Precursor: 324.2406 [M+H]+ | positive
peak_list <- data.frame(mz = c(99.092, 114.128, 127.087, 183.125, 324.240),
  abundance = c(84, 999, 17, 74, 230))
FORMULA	C16H29N5O2
SMILES	CNC(CC(C)(C)C)C(=O)N1CCN(Cc2nc(C)no2)CC1
INSTRUMENT	Bruker timsTOF Pro 2
COLLISION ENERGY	20/40/60 eV combined
CCS	184.5
